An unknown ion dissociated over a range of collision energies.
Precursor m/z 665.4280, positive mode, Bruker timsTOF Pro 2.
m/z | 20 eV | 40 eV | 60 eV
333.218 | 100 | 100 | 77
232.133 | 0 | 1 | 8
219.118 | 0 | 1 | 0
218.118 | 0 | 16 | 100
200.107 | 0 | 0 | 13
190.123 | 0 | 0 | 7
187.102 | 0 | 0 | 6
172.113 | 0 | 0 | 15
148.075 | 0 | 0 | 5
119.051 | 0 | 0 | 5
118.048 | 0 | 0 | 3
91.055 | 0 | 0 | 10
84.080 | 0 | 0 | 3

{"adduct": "[2M+H]+", "fragments": "333.218 C19H29N2O3+, 172.113 C12H14N+", "formula": "C19H28N2O3", "name": "[(2S)-1-{4-[(2,6-dimethylmorpholin-4-yl)methyl]benzoyl}pyrrolidin-2-yl]methanol", "smiles": "CC1CN(Cc2ccc(C(=O)N3CCCC3CO)cc2)CC(C)O1"}
